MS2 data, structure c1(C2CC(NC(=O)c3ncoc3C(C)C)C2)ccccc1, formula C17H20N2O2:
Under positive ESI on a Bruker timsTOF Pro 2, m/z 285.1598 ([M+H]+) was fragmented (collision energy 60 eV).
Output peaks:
65.039:22|91.055:1000|103.055:37|115.055:242|116.062:199|127.055:32|128.062:88|129.070:66|138.056:25
